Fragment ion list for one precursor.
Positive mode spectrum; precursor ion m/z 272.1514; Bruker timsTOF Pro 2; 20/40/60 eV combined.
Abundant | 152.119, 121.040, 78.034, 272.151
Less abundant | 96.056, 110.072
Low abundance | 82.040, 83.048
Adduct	[M+H]+
Neutral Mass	271.1433
Fragments	152.119 C8H14N3+; 121.040 C6H5N2O+; 110.072 C5H8N3+; 96.056 C4H6N3+; 78.034 C5H4N+
Formula	C14H17N5O
Rdbe	9
Groups	amide; pyridine
Smiles	CC1(C)CCc2nnc(C(=O)Nc3ccccn3)n2C1
